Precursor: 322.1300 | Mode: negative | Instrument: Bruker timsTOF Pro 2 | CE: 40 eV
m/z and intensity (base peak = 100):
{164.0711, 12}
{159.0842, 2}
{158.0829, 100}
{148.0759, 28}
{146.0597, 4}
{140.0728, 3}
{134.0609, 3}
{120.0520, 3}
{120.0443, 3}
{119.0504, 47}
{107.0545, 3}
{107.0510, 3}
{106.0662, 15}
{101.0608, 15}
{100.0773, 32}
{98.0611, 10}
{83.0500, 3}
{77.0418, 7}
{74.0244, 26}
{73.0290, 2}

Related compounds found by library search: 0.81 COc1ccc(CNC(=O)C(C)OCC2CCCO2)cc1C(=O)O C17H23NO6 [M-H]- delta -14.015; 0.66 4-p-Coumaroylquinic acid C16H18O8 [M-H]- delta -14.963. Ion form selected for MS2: [M-H]-. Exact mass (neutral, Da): 323.1369. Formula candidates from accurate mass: C16H21NO6 (+1.2 ppm), C14H26FNO2S2 (-5.0 ppm), C14H18FN5O3 (-6.5 ppm); 34 CHNOPSFCl formulas within 10 ppm. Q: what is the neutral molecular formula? C16H21NO6. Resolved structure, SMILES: COc1ccc(CNC(=O)COCC2CCCO2)cc1C(=O)O.
